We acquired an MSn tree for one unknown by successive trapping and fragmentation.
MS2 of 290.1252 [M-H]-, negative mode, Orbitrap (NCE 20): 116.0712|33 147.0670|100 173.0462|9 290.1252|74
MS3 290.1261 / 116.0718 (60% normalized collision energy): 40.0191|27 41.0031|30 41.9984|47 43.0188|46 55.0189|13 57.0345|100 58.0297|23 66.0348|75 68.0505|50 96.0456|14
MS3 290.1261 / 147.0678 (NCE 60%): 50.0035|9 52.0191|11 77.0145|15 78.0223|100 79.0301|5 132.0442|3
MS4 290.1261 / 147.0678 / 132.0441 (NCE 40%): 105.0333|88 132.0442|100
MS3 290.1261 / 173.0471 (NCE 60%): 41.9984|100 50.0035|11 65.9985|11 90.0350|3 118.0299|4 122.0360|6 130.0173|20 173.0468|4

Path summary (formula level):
C13H16N5O3-, minus C8H6N4O gives C5H10NO2-
C13H16N5O3-, minus C6H9NO3 gives C7H7N4-, minus CH3 gives C6H4N4-
C13H16N5O3-, minus C5H11NO2 gives C8H5N4O-
Neutral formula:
C13H17N5O3
What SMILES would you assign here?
c1c(NC(=O)N2CC(O)CC2CO)ccc2nc(C)nn12
